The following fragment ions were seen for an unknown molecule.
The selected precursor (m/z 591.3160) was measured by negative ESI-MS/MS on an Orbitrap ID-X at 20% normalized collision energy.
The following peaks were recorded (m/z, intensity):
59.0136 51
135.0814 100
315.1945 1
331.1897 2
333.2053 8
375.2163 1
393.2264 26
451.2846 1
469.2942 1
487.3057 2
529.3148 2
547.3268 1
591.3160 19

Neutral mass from [M-H]-: 591.3160 + 1.0073 = 592.3233 Da.
5 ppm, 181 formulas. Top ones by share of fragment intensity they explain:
C25H45FN6O9 +0.1 ppm, 100%
C29H40N10O4 -0.2 ppm, 100%
C32H48O10 -2.5 ppm, 100%
Rather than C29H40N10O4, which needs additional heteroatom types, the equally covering C32H48O10 is selected (-2.5 ppm, RDBE 9).
Interpretation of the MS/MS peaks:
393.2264 C22H33O6-, loss of C10H14O4
333.2053 C20H29O4-, loss of C12H18O6
135.0814 C9H11O-, loss of C23H36O9
59.0136 C2H3O2-, loss of C30H44O8; acetate or sugar cross-ring ion
Biosynthetic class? Terpenoids > Triterpenoids > Cucurbitane triterpenoids
Has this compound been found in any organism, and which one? Trichosanthes cucumeroides
With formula C32H48O10, the structure that explains the spectrum is C1C(O)C(C(C)(O)C(=O)CCC(C)(C)OC(C)=O)C2(C)CC(=O)C3(C)C(CC(=O)O)C(C(C)(C)C(=O)O)=CCC3C12C.
